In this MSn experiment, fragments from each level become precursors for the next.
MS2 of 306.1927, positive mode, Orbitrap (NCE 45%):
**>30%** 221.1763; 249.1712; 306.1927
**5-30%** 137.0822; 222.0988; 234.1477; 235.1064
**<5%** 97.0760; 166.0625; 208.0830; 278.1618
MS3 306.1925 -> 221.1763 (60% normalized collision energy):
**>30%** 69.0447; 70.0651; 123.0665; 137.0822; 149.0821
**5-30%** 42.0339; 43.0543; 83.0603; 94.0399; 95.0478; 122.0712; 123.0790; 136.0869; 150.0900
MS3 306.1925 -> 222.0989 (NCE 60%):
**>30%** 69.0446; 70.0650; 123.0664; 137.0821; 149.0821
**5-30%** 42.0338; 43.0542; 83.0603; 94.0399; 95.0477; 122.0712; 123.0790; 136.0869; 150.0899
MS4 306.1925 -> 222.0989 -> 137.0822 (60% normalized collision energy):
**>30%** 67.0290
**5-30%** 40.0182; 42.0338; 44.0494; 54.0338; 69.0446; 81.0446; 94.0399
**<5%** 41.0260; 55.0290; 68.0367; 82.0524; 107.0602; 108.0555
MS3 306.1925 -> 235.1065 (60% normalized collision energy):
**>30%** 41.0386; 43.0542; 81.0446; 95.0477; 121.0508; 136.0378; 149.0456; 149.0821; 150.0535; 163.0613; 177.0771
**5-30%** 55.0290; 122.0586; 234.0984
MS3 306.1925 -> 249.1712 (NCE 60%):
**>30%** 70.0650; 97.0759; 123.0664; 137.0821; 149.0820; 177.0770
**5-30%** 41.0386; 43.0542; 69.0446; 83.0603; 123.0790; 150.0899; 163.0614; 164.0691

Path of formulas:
C15H24N5O2+ -(C6H12)-> C9H12N5O2+ -(C3H3NO2)-> C6H9N4+
C15H24N5O2+ -(C5H11)-> C10H13N5O2+
Question: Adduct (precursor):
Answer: [M+H]+
Question: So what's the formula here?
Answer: C15H23N5O2
Question: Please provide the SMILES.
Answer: c1(=O)n(C)c(=O)c2c(nc3n2CCCN3CCCCC)n1C
